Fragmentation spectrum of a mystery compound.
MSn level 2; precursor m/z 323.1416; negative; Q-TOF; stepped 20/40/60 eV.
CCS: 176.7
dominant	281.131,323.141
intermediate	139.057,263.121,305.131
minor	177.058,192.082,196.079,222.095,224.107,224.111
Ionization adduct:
[M-H]-
Fragment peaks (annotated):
305.131 C16H18FN2O3-, 281.131 C14H18FN2O3-, 263.121 C14H16FN2O2-, 139.057 C8H8FO-
What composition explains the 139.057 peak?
C8H8FO-
Write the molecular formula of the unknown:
C16H21FN2O4
Which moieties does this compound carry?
amide, alcohol, methoxy, benzene ring, pyrrolidine, aryl fluoride
Structure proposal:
COCc1cc(CNC(=O)C2CC(O)CN2C(C)=O)ccc1F
